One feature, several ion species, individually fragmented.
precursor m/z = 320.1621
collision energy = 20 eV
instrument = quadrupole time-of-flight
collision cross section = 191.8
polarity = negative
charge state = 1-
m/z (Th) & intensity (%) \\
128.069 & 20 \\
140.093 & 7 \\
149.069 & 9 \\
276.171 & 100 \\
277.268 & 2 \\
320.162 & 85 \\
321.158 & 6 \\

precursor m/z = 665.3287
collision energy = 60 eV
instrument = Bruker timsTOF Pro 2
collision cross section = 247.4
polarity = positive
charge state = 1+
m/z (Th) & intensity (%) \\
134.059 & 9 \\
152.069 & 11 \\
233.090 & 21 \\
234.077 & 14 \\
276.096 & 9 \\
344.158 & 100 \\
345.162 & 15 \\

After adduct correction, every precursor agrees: 321.1694 from 320.1621 as [M-H]-; 321.1697 from 665.3287 as [2M+Na]+.
{"formula": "C16H23N3O4", "fragments": "from the [2M+Na]+ precursor, 344.158 C16H23N3NaO4+, 276.096 C11H15N3NaO4+, 152.069 C6H11NNaO2+, 134.059 C6H9NNaO+", "smiles": "O=C(O)CC1CCCN1C(=O)CCc1nc(C2CCCC2)no1", "name": "2-{1-[3-(3-cyclopentyl-1,2,4-oxadiazol-5-yl)propanoyl]pyrrolidin-2-yl}acetic acid"}
